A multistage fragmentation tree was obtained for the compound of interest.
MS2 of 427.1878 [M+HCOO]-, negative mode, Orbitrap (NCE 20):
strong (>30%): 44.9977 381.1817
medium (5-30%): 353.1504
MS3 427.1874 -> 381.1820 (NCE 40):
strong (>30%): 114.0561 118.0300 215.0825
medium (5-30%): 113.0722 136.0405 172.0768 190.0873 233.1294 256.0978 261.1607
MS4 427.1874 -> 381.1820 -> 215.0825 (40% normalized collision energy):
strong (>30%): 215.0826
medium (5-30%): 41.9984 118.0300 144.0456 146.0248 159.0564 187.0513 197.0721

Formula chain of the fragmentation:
C23H27N2O6- -(CH2O2)-> C22H25N2O4- -(C10H14O2)-> C12H11N2O2-
FORMULA	C22H26N2O4
SMILES	CCOc1ccccc1C(=O)N1CCCC1C(=O)NCCc1ccc(O)cc1
